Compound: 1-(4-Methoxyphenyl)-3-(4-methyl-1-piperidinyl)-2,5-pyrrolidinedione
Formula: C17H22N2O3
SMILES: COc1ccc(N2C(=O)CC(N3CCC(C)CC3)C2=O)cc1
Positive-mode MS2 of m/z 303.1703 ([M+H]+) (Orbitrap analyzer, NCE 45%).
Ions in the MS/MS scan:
55.0179 12 C3H3O+
110.0964 20 C7H12N+
126.1277 100 C8H16N+
138.0914 86 C8H12NO+
152.1070 53 C9H14NO+
261.1602 19 C15H21N2O2+
275.1760 19 C16H23N2O2+
303.1708 23 C17H23N2O3+
